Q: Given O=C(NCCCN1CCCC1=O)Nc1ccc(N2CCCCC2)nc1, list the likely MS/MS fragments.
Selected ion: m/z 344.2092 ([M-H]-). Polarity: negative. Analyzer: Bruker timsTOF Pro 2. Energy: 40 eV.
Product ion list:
107.048(125) C7H7O-|133.064(309)|133.070(51)|176.119(999) C10H14N3-
